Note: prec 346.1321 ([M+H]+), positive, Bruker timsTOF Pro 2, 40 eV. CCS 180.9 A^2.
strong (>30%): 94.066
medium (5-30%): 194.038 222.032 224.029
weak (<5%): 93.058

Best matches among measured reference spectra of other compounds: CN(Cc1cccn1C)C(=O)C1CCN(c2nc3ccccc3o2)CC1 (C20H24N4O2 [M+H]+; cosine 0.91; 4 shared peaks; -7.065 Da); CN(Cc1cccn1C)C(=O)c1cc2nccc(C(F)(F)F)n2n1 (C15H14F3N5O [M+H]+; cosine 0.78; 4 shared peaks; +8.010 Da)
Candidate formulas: C18H20ClN3O2 (+1.2 ppm), C8H21ClFN9OS (-4.1 ppm), C24H15N3 (-5.1 ppm), C9H21F2N7OS2 (+9.0 ppm); 64 CHNOPSFCl formulas within 10 ppm
What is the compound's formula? C18H20ClN3O2
Interpreted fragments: 222.032 C11H9ClNO2+; 194.038 C10H9ClNO+; 94.066 C6H8N+
Enter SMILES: C1(=O)CCCN1c1ccc(Cl)c(C(=O)N(C)Cc2cccn2C)c1
